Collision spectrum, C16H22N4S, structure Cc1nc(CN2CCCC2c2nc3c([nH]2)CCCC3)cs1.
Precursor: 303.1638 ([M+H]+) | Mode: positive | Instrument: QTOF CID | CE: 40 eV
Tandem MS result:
strong [30-100%]: 112.022 [C5H6NS+], 181.080 [C9H13N2S+]. medium [5-30%]: 70.996, 123.092 [C7H11N2+], 163.124 [C10H15N2+], 175.124 [C11H15N2+].
Collision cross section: 171.2
